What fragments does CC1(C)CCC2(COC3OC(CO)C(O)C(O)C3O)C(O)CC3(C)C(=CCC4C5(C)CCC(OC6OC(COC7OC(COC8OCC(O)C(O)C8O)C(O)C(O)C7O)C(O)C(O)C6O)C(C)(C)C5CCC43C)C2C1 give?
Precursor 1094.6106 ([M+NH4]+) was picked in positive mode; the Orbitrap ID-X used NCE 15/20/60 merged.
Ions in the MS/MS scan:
msms = {69.033: 21, 85.028: 42, 95.085: 33, 97.028: 25, 107.085: 18, 115.039: 28, 145.050: 46, 163.060: 39, 259.081: 33, 295.103: 92, 325.113: 100, 405.353: 41, 407.368: 54, 423.363: 94, 441.374: 27, 585.416: 18}
